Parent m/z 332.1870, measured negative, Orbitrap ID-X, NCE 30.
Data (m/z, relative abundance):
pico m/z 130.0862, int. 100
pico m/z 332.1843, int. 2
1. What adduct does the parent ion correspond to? [M-H]-
2. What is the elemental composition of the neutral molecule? C19H27NO4
3. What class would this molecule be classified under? Organic acids and derivatives / Carboxylic acids and derivatives
4. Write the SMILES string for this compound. CC(C)CC(NC(=O)Cc1ccc2c(c1)CCC(C)(C)O2)C(=O)O
